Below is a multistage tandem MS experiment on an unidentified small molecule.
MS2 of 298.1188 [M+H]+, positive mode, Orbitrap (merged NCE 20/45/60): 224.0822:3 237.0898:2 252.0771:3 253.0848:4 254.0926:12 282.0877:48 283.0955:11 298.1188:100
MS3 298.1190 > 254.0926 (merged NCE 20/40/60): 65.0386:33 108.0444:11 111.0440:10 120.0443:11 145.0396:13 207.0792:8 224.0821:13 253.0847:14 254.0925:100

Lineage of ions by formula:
C16H16N3O3+ -(C2H4O)-> C14H12N3O2+
FORMULA	C16H15N3O3
SMILES	COc1cc2c(Nc3ccc(O)cc3)ncnc2cc1OC
NAME	JANEX-1
